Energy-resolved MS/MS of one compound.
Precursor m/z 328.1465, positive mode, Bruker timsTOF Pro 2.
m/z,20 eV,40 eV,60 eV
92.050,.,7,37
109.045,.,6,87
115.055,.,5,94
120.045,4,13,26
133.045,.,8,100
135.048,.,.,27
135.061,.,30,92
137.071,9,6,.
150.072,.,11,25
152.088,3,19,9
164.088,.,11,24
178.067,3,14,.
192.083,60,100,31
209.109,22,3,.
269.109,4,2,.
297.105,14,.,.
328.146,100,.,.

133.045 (C9H6F+) becomes the base peak at high energy, while 328.146 (C18H19FN3O2+) holds that role at low energy.
What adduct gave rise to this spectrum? [M+H]+. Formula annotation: C18H18FN3O2. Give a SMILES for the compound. CN1C(=O)CC(NC(=O)Cc2cccnc2)C1c1ccc(F)cc1.
